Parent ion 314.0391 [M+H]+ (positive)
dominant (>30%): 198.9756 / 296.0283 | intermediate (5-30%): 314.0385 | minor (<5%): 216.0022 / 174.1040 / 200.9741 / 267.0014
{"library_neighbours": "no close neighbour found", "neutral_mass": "313.0314", "formula": "C13H16BrNO3", "neutral_losses": "H2O (water) to 296.0283", "groups": "amide, alcohol, methoxy, benzene ring, aryl bromide", "smiles": "COc1cc(Br)cc(CNC(=O)C2(O)CCC2)c1", "name": "N-[(3-bromo-5-methoxyphenyl)methyl]-1-hydroxycyclobutane-1-carboxamide", "instrument": "Bruker timsTOF Pro 2", "collision_energy": "20 eV", "ccs": "166.9"}
